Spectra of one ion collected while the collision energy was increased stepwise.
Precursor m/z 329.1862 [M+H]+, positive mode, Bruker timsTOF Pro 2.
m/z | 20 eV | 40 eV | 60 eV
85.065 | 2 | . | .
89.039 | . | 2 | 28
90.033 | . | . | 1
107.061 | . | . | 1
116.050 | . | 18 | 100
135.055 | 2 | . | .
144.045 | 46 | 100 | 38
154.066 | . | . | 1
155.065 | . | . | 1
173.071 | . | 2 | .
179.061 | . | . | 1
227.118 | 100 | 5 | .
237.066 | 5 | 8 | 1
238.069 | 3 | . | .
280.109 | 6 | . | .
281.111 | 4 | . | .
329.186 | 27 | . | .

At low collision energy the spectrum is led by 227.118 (C14H15N2O+); at high energy, 116.050 (C8H6N+) takes over.
- Fragment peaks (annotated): 227.118 C14H15N2O+, 144.045 C9H6NO+, 116.050 C8H6N+, 89.039 C7H5+
- Candidate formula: C19H24N2O3
- Connectivity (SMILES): Cc1cc(C#N)ccc1C(=O)N1CCC(OCC2CCCO2)CC1
- Proper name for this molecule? 3-methyl-4-{4-[(oxolan-2-yl)methoxy]piperidine-1-carbonyl}benzonitrile
